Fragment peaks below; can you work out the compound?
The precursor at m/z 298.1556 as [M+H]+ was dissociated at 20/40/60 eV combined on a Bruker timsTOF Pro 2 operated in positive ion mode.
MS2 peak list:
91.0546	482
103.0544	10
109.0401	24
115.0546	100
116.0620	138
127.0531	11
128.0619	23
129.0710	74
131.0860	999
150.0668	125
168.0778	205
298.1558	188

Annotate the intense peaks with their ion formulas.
168.0778 C7H10N3O2+, 150.0668 C7H8N3O+, 131.0860 C10H11+, 129.0710 C10H9+, 116.0620 C9H8+, 115.0546 C9H7+, 91.0546 C7H7+
Formula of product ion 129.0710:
C10H9+
Class-specific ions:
91.0546 = benzyl/tropylium
Best-fit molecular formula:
C17H19N3O2
Translate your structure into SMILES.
C(=O)(c1ccnc(OC)n1)N(C)CC1CCc2ccccc21
